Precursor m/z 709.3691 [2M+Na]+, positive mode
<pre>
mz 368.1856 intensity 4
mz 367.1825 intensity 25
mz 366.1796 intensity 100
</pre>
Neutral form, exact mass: 343.1896. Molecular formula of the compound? C19H25N3O3. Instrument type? Bruker timsTOF Pro 2. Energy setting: 20 eV. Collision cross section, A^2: 266.9.
